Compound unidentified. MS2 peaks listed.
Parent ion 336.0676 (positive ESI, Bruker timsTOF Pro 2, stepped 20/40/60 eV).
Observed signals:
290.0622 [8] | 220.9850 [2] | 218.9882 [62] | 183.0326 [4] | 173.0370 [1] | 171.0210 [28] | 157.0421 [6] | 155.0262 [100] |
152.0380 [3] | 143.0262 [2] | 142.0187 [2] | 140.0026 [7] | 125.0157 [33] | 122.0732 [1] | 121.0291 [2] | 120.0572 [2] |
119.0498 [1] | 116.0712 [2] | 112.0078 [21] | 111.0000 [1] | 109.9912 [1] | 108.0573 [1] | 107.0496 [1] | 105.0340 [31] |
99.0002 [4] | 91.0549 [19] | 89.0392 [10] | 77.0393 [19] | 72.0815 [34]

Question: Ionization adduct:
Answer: [M+H]+
Question: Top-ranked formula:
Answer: C13H18ClNO5S
Question: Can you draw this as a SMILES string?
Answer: CCCN(CC(=O)O)S(=O)(=O)c1cc(Cl)c(OC)cc1C
